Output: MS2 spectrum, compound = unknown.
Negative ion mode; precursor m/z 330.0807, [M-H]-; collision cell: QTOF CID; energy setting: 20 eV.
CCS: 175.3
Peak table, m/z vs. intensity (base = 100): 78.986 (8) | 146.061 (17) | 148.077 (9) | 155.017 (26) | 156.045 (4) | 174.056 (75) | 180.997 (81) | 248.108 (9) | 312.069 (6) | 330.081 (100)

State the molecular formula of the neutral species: C17H17NO4S. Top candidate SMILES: CS(=O)(=O)c1ccccc1C(=O)NC1c2ccccc2CC1O. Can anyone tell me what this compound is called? N-(2-hydroxy-2,3-dihydro-1H-inden-1-yl)-2-methanesulfonylbenzamide.
